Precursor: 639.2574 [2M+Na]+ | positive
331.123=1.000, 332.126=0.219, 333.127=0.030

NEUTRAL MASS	308.1336
FORMULA	C16H18F2N2O2
RDBE	8
INSTRUMENT	Bruker timsTOF Pro 2
COLLISION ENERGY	20/40/60 eV combined
CCS	257.9
